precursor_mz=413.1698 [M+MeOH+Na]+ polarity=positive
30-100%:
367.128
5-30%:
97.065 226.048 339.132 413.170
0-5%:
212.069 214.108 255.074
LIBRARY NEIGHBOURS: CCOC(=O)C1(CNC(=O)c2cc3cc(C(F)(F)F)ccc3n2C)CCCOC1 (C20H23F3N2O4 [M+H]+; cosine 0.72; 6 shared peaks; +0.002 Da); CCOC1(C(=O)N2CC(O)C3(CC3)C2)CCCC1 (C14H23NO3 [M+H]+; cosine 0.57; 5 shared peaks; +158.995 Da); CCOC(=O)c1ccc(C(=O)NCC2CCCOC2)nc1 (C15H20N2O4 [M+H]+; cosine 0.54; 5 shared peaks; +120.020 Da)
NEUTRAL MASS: 358.1554
CANDIDATE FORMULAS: C17H27FN2OS2 (-1.4 ppm), C17H19FN6O2 (-2.8 ppm), C25H20F2 (+3.0 ppm), C11H26N4O7S (+6.0 ppm), C15H32FO2PS2 (-6.1 ppm); 74 CHNOPSFCl formulas within 10 ppm
FORMULA: C17H19FN6O2
FRAGMENTS: 367.128 C16H17FN6NaO2+; 97.065 C6H9O+
GROUPS: amide, alcohol, benzene ring, piperidine, imidazole, aryl fluoride
SMILES: Cn1cnnc1CC1(O)CCCN(C(=O)c2cc(F)cc3[nH]cnc23)C1
NAME: 1-(6-fluoro-1H-1,3-benzodiazole-4-carbonyl)-3-[(4-methyl-4H-1,2,4-triazol-3-yl)methyl]piperidin-3-ol
INSTRUMENT: Bruker timsTOF Pro 2
COLLISION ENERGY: 20 eV
CCS: 199.6
